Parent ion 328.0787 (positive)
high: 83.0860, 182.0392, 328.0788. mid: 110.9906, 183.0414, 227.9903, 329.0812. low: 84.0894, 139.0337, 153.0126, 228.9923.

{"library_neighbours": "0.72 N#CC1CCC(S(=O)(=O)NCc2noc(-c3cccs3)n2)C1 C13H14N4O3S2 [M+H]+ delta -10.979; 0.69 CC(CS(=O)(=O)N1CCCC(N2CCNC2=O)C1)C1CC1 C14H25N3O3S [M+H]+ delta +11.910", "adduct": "[M+H]+", "candidate_formulas": "C13H17N3O3S2 (+0.9 ppm), C8H18ClF3N3O3P (-3.7 ppm), C16H8F3N5 (-5.4 ppm), C13H14FN3O4S (+7.7 ppm); 74 CHNOPSFCl formulas within 10 ppm", "formula": "C13H17N3O3S2", "fragments": "227.9903 C7H6N3O2S2+; 182.0392 C7H8N3OS+; 83.0860 C6H11+", "smiles": "O=S(=O)(CC1(C)CCC1)NCc1noc(-c2cccs2)n1", "instrument": "Bruker timsTOF Pro 2", "collision_energy": "20 eV", "ccs": "173.8"}
